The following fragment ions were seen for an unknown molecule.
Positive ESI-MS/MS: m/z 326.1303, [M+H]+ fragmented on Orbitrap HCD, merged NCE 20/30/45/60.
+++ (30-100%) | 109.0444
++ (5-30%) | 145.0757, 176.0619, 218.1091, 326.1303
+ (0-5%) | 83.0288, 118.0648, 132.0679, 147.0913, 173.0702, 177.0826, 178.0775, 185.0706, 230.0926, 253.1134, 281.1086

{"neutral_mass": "325.1227", "precursor_ion": "C18H17FN3O2+", "fragments": "185.0706 C11H9N2O+; 145.0757 C9H9N2+; 109.0444 C7H6F+", "diagnostic_ions": "109.0444 = fluorobenzyl", "formula": "C18H16FN3O2", "rdbe": "12", "groups": "amide; benzene ring; indole; aryl fluoride", "smiles": "c1c(C)[nH]c2ccc(NC(=O)C(=O)NCc3ccc(F)cc3)cc12"}
